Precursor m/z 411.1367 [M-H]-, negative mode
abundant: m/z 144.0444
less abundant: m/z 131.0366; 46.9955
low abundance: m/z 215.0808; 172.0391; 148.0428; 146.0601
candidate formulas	C16H26ClF5O4 (0.0 ppm), C21H27F2O2PS (+0.6 ppm), C22H24N2O4S (-4.1 ppm); 88 CHNOPSFCl formulas within 5 ppm
formula	C22H24N2O4S
fragments	172.0391 C10H6NO2-; 146.0601 C9H8NO-; 144.0444 C9H6NO-; 131.0366 C8H5NO-; 46.9955 CH3S-
smiles	C(=O)(O)C(CCSC)NC(=O)Cn1ccc2cc(OCc3ccccc3)ccc21
instrument	Orbitrap ID-X
collision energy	NCE 60%
